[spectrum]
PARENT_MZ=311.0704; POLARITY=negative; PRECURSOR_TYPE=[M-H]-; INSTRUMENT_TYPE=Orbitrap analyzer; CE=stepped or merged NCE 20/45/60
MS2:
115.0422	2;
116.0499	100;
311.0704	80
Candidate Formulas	C15H13N4O2P (+0.2 ppm), C16H13ClN4O (-0.4 ppm), C12H14FN4O3P (-3.5 ppm); 33 CHNOPSFCl formulas within 5 ppm
Formula	C16H13ClN4O
Smiles	Cc1ccc(NC(=O)c2n[nH]nc2-c2ccccc2)cc1Cl
